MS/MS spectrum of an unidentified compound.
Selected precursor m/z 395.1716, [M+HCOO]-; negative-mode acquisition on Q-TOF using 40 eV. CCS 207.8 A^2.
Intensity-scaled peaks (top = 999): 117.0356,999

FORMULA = C20H22N4O2
GROUPS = amide; benzene ring; piperidine; furan; pyrimidine
NAME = N-[1-(2,6-dimethylpyrimidin-4-yl)piperidin-4-yl]-1-benzofuran-2-carboxamide
SMILES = Cc1cc(N2CCC(NC(=O)c3cc4ccccc4o3)CC2)nc(C)n1
